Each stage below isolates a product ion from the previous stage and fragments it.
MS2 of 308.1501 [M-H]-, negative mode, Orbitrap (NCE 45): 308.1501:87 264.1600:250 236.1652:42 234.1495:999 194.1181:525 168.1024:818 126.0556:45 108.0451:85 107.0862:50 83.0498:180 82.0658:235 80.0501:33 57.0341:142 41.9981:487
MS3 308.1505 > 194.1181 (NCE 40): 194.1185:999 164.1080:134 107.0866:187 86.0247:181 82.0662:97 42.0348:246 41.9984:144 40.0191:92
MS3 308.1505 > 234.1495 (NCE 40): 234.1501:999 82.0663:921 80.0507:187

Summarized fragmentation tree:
C16H22NO5- -(C5H6O3)-> C11H16NO2-
C16H22NO5- -(C2H2O3)-> C14H20NO2-
1. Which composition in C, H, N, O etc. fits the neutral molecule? C16H23NO5
2. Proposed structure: O=C(O)C12COCC1CN(C(=O)C1(C3CC3)CCOCC1)C2
3. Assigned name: rac-(3aR,6aR)-5-(4-cyclopropyloxane-4-carbonyl)-hexahydro-1H-furo[3,4-c]pyrrole-3a-carboxylic acid
